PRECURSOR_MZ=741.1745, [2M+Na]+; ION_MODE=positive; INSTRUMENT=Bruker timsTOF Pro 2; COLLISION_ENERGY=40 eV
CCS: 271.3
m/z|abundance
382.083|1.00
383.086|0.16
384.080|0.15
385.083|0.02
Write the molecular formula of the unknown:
C19H18ClNO4
